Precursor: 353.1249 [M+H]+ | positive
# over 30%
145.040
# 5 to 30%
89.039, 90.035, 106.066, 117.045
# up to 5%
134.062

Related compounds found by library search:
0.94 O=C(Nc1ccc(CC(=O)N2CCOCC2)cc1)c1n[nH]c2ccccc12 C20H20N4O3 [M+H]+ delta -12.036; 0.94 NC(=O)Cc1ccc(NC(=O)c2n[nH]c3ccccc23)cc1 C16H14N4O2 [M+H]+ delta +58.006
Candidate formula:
C18H16N4O4
Contained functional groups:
carboxylic acid; amide; benzene ring; pyrazole
Canonical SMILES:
O=C(O)CNC(=O)Cc1ccc(NC(=O)c2n[nH]c3ccccc23)cc1
State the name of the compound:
2-{2-[4-(1H-indazole-3-amido)phenyl]acetamido}acetic acid
Instrument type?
Bruker timsTOF Pro 2
Energy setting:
60 eV
Collision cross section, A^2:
185.4
